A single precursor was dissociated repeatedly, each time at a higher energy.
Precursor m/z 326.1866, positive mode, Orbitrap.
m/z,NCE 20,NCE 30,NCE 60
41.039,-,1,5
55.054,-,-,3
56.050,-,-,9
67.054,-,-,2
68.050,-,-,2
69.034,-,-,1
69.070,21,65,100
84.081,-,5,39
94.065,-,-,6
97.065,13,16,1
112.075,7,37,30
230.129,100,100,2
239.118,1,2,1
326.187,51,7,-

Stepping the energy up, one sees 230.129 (C13H16N3O+) lose its lead to 69.070 (C5H9+).
How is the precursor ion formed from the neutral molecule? [M+H]+. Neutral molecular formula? C19H23N3O2. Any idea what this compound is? 1-CYCLOPENTANECARBONYL-4-(5-PHENYL-1,2,4-OXADIAZOL-3-YL)PIPERIDINE. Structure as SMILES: O=C(C1CCCC1)N1CCC(c2noc(-c3ccccc3)n2)CC1.
